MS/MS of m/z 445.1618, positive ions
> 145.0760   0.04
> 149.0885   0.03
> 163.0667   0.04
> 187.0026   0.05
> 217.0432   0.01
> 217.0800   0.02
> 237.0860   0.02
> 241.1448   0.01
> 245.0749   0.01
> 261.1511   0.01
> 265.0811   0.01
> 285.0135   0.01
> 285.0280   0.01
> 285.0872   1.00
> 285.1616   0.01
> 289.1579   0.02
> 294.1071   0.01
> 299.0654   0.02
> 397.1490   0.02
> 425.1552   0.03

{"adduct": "[M+H]+", "neutral_mass": "444.1544", "formula": "C21H22F2N6OS", "precursor_ion": "C21H23F2N6OS+", "smiles": "Cc1ccc(-n2nnnc2CN2CCN(C(=O)c3ccccc3SC(F)F)CC2)cc1", "instrument": "Orbitrap ID-X", "collision_energy": "NCE 20"}
